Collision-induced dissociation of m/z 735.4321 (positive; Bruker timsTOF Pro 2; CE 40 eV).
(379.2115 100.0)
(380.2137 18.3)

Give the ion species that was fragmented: [2M+Na]+. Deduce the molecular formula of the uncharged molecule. C20H28N4O2.
